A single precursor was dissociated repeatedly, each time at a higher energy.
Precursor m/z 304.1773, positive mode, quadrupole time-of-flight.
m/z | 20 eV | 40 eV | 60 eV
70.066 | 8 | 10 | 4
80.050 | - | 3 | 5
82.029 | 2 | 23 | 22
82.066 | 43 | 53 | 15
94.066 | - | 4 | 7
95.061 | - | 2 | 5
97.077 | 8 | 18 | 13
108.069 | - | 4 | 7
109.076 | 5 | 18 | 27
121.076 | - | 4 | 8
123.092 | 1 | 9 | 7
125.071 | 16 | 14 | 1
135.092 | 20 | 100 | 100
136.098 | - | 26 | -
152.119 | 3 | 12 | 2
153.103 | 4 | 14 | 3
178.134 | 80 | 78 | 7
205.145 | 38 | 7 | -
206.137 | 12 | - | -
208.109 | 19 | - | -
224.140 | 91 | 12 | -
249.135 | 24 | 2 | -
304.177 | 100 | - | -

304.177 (C15H22N5O2+) dominates at low energy and 135.092 (C8H11N2+) at high energy.
1. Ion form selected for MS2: [M+H]+
2. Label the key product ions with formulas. 208.109 C10H14N3O2+; 205.145 C11H17N4+; 178.134 C10H16N3+; 152.119 C8H14N3+; 135.092 C8H11N2+; 125.071 C6H9N2O+; 109.076 C6H9N2+; 97.077 C5H9N2+
3. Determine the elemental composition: C15H21N5O2
4. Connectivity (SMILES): Cc1cc(NC(=O)C(C)N2CC(n3nc(C)cc3C)C2)on1
